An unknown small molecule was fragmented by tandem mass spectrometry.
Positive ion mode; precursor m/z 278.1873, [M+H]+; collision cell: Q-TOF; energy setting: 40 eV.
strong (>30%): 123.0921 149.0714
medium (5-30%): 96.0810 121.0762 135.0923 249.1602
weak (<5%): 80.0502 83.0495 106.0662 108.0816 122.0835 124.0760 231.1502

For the [M+H]+ case the neutral comes to 278.1873 - 1.0073 = 277.1800 Da.
Formula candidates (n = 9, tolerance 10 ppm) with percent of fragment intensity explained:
C8H23N9S +1.1 ppm, 46%
C15H23N3O2 +3.6 ppm, 100%
C10H24ClN7 +6.7 ppm, 47%
C8H20FN9O +9.2 ppm, 51%
C15H23N3O2 explains the most fragment signal, so it is taken as the formula (+3.6 ppm, 6 rings plus double bonds).
How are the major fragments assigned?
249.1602 C14H21N2O2+, loss of CH3N
149.0714 C8H9N2O+, loss of C7H15NO
135.0923 C8H11N2+, loss of C7H13NO2
123.0921 C7H11N2+, loss of C8H13NO2
121.0762 C7H9N2+, loss of C8H15NO2
96.0810 C6H10N+, loss of C9H14N2O2
83.0495 C5H7O+, loss of C10H17N3O
Fragmentation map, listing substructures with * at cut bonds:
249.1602 *C(C(=O)Nc1ccc(C)nc1C)C1CCOCC1
149.0714 *C(=O)Nc1ccc(C)nc1C
123.0921 *Nc1ccc(C)nc1C
121.0762 *Nc1ccc(C)nc1C
The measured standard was 3-amino-N-(2,6-dimethylpyridin-3-yl)-2-(oxan-4-yl)propanamide (C15H23N3O2), SMILES Cc1ccc(NC(=O)C(CN)C2CCOCC2)c(C)n1.
Because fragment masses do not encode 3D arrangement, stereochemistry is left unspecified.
